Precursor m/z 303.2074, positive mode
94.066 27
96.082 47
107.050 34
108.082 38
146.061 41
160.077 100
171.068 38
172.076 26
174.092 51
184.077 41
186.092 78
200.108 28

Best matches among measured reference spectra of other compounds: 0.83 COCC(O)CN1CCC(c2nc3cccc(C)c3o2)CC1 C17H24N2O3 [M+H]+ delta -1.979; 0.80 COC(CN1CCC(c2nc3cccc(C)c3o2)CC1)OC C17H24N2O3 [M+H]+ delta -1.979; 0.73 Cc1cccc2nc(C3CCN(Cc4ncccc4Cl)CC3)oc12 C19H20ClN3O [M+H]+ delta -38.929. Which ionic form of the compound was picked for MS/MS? [M+H]+. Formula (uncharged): C18H26N2O2. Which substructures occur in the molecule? alcohol, tertiary amine, benzene ring, piperidine. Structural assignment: N1(CC(O)C(C)C)CCC(c2nc3cccc(C)c3o2)CC1. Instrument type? Bruker timsTOF Pro 2. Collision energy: 60 eV. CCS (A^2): 174.9.
